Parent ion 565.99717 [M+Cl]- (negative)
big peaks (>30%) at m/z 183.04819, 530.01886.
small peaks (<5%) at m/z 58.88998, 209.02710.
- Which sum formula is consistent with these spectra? C23H18Cl2F3NO4S
- Note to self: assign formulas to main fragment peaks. 530.01886 C23H17Cl2F3NO4S-, 209.02710 C10H9O3S-, 183.04819 C9H11O2S-
- Compound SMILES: CCS(=O)(=O)c1ccc(CC(=O)Nc2cc(Cl)c(-c3ccccc3OC(F)(F)F)c(Cl)c2)cc1
- Which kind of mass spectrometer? Orbitrap ID-X
- Which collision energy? 20% (normalized)
